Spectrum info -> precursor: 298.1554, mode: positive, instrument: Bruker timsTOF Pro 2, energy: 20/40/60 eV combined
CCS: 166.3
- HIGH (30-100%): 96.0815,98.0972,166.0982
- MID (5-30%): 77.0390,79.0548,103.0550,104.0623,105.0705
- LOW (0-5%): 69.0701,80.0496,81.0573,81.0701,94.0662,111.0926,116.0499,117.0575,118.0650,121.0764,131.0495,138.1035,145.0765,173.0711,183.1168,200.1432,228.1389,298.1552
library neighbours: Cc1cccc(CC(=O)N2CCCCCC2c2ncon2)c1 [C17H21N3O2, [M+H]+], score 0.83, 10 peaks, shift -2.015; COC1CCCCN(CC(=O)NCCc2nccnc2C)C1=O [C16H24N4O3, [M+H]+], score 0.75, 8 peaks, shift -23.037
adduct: [M+H-CH3OH]+
candidate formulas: C9H25FN7O3P (+0.9 ppm), C18H23N3O3 (+1.2 ppm), C15H24FN3O4 (-2.3 ppm); 36 CHNOPSFCl formulas within 10 ppm
formula: C18H23N3O3
precursor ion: C17H20N3O2+
fragments: 166.0982 C8H12N3O+; 98.0972 C6H12N+; 96.0815 C6H10N+
diagnostic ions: 77.0390 = phenyl
rdbe: 9
smiles: C(=O)(Cc1cccc(COC)c1)N1CCCCCC1c1ncon1
